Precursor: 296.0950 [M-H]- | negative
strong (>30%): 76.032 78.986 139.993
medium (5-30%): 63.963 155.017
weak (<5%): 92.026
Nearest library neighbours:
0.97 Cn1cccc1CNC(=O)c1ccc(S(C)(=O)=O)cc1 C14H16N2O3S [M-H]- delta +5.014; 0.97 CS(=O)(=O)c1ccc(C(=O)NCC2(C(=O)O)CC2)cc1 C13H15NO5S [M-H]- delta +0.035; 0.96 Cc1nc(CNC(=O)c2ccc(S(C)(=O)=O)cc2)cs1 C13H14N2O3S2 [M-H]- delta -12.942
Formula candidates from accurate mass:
C14H16FNO5 (+3.5 ppm), C14H19NO4S (-4.0 ppm), C9H14F3N5O3 (-8.7 ppm); 31 CHNOPSFCl formulas within 10 ppm
Which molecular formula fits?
C14H19NO4S
Annotate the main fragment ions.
155.017 C7H7O2S-; 139.993 C6H4O2S-; 78.986 CH3O2S-; 76.032 C6H4-; 63.963 O2S-
Degrees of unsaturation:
6
Predicted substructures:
amide, sulfone, benzene ring
2D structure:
CC1(C)OCCC1NC(=O)c1ccc(S(C)(=O)=O)cc1
Instrument:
Bruker timsTOF Pro 2
Collision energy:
60 eV
CCS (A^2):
173.7
